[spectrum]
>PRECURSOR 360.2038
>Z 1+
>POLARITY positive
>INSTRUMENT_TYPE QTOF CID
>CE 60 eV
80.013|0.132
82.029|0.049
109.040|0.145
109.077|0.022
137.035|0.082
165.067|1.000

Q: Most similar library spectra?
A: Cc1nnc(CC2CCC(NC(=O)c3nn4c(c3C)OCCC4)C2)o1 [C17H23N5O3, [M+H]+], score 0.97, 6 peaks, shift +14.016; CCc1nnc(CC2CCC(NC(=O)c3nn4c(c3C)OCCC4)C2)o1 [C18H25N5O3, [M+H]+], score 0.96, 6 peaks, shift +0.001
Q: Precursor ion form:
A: [M+H]+
Q: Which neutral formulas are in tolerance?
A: C18H25N5O3 (+2.2 ppm), C16H22FN9 (-4.7 ppm), C13H25F4N5O2 (+5.8 ppm), C15H29N5O3S (-7.2 ppm), C16H24F3N5O (+9.0 ppm); 39 CHNOPSFCl formulas within 10 ppm
Q: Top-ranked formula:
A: C18H25N5O3
Q: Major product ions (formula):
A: 165.067 C8H9N2O2+, 137.035 C6H5N2O2+, 109.040 C5H5N2O+, 82.029 C4H4NO+, 80.013 C4H2NO+
Q: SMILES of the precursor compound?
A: CCn1cc(OC2CCCC2NC(=O)c2nn3c(c2C)OCCC3)cn1
